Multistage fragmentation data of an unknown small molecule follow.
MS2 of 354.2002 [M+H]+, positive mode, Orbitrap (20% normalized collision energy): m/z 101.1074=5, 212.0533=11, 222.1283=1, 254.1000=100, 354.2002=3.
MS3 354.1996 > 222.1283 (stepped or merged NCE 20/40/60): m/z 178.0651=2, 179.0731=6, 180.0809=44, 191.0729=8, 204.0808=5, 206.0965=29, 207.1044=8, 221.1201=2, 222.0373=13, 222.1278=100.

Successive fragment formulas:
C21H28N3S+ -(C5H12N2S)-> C16H16N+
formula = C21H27N3S
smiles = c12ncccc1CC(N1CCN(C)CC1)c1cc(C(C)C)ccc1S2
